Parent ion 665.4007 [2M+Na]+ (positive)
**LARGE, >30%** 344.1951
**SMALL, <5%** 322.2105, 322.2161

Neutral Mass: 321.2052
Formula: C17H27N3O3
Instrument: Bruker timsTOF Pro 2
Collision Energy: 40 eV
Ccs: 256.5
